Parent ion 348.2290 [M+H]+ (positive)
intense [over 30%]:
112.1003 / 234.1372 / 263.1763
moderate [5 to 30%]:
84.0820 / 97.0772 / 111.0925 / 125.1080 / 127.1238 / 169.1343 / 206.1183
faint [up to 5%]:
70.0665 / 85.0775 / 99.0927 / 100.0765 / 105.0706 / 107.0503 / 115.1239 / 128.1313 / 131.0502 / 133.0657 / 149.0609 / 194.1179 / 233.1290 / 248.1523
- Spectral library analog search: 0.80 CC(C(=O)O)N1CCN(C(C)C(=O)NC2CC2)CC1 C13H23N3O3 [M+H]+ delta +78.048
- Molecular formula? C19H29N3O3
- Best-matching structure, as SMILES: CC(C(=O)NC1CC1)N1CCN(CC(O)COc2ccccc2)CC1
- Name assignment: N-cyclopropyl-2-[4-(2-hydroxy-3-phenoxypropyl)piperazin-1-yl]propanamide
- Instrument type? Bruker timsTOF Pro 2
- Collision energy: 40 eV
- Collision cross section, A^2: 187.2
